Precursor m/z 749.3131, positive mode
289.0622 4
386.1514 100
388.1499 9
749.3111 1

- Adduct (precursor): [2M+Na]+
- What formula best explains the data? C18H25N3O3S
- Instrument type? Bruker timsTOF Pro 2
- Energy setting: 20/40/60 eV combined
- Collision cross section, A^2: 269.7
